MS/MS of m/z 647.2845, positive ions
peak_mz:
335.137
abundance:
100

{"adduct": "[2M+Na]+", "formula": "C18H20N2O3", "fragments": "335.137 C18H20N2NaO3+", "instrument": "Bruker timsTOF Pro 2", "collision_energy": "60 eV", "ccs": "251.6"}
